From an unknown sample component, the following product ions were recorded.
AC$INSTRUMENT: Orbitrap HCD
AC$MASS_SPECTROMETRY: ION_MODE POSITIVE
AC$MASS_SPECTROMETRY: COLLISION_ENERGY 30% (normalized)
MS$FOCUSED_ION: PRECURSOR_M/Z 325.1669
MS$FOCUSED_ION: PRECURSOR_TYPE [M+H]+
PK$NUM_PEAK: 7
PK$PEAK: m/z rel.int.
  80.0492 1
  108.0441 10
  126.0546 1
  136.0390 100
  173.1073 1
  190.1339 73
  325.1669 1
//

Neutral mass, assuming [M+H]+: 325.1669 - 1.0073 = 324.1596 Da.
Candidates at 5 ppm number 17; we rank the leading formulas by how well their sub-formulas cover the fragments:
C15H21FN4O3 -0.4 ppm, 100%
C18H20N4O2 +3.1 ppm, 100%
C10H22ClFN8O +2.2 ppm, 95%
C16H25N2O3P -2.0 ppm, 61%
C17H25ClN2O2 -2.6 ppm, 61%
Tie-break: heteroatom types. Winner C18H20N4O2 (+3.1 ppm, RDBE 11); runner-up C15H21FN4O3 needs more element kinds.
Fragment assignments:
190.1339 C11H16N3+, loss of C7H5NO2
136.0390 C7H6NO2+, loss of C11H15N3
108.0441 C6H6NO+, loss of C12H15N3O
Fragment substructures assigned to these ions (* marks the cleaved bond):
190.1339 *N1Cc2ncccc2N2CCCC2C1
136.0390 *C(=O)Cn1ccccc1=O
108.0441 *Cn1ccccc1=O
These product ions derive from O=C(Cn1ccccc1=O)N1Cc2ncccc2N2CCCC2C1, molecular formula C18H20N4O2.
